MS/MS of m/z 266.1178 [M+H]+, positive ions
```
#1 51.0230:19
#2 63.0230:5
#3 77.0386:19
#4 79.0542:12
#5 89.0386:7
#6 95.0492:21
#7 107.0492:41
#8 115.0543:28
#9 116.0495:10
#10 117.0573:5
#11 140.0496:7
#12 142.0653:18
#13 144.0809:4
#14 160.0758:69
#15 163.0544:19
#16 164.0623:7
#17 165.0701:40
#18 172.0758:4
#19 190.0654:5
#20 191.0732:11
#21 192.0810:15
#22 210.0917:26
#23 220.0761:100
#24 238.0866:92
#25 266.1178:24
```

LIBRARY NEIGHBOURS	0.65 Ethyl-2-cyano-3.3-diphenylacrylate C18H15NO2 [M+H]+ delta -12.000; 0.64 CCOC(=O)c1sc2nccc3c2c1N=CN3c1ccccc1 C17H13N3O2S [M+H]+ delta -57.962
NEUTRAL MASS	265.1103
CANDIDATE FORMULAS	C9H17ClFN5O (-0.2 ppm), C8H17FN5O2P (+0.5 ppm), C17H15NO2 (+0.9 ppm), C9H16F5NO2 (+1.5 ppm), C10H15N7S (-1.7 ppm); 11 CHNOPSFCl formulas within 5 ppm
FORMULA	C17H15NO2
SMILES	CCOc1ccccc1C=C1C(=O)Nc2ccccc21
INSTRUMENT	Orbitrap ID-X, MSn scans merged into one pseudo-MS2
COLLISION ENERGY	merged NCE 20/30/40/60
